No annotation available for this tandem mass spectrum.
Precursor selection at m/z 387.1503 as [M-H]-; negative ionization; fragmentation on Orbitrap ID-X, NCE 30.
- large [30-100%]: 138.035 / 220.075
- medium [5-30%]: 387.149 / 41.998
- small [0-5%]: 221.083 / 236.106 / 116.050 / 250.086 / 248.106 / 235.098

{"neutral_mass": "388.1587", "precursor_ion": "C24H20FN2O2-", "fragments": "236.106 C16H14NO-, 221.083 C15H11NO-, 220.075 C15H10NO-, 41.998 CNO-", "diagnostic_ions": "41.998 = cyanate", "formula": "C24H21FN2O2", "rdbe": "15", "groups": "amide, methoxy, benzene ring, indole, aryl fluoride", "smiles": "COc1ccc(C(CNC(=O)c2ccc(F)cc2)c2c[nH]c3ccccc23)cc1"}
